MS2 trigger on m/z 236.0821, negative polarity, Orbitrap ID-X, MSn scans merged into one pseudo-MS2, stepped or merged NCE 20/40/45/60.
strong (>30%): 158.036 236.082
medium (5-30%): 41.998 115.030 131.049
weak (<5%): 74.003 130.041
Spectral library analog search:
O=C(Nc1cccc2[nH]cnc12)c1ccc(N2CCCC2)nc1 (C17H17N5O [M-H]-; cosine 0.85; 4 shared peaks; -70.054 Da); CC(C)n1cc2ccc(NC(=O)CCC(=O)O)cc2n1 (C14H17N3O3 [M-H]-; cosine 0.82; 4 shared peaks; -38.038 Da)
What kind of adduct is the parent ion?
[M-H]-
Proposed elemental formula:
C14H11N3O
Identify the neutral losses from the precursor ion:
C6H6 (benzene) to 158.036
Indicative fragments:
41.998 = cyanate
Chemical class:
Organoheterocyclic compounds > Pyrrolopyridines
Structure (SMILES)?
O=C(Nc1cc2cc[nH]c2cn1)c1ccccc1
Name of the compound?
OAC1
